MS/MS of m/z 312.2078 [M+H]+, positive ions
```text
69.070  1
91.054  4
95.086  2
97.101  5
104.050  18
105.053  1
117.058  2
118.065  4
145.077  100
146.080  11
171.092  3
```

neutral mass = 311.1998
formula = C19H25N3O
precursor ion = C19H26N3O+
fragments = 171.092 C11H11N2+; 145.077 C9H9N2+; 104.050 C7H6N+; 97.101 C7H13+
smiles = CC1CCCC(NC(=O)C(C)n2ccnc2-c2ccccc2)C1
instrument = Bruker timsTOF Pro 2
collision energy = 60 eV
ccs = 180.6
